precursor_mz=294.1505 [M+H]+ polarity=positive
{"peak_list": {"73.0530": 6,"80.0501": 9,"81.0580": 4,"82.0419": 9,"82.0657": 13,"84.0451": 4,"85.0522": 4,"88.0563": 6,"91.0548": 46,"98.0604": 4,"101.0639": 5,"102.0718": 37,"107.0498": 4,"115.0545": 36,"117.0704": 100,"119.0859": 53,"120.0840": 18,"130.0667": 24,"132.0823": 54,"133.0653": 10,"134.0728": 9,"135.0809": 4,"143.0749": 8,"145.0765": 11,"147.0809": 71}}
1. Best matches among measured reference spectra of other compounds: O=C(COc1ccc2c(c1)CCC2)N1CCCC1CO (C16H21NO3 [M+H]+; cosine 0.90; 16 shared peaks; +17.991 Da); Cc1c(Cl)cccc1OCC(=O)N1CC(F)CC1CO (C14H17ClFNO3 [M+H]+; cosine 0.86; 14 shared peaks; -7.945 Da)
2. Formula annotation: C16H20FNO3
3. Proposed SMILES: C1(CO)CC(F)CN1C(=O)COc1ccc2c(c1)CCC2
4. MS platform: Bruker timsTOF Pro 2
5. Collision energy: 40 eV
6. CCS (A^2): 172.8
